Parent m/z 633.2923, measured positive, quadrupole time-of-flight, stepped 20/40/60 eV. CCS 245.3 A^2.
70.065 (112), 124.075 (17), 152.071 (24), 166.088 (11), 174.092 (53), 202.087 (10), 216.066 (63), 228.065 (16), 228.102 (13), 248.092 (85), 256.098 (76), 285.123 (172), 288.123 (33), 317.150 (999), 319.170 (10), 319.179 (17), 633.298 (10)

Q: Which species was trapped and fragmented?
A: [2M+H]+
Q: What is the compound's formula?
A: C17H20N2O4
Q: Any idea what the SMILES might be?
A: COC(=O)c1ccc(C)c(NC(=O)C2CC(=O)N(C3CC3)C2)c1
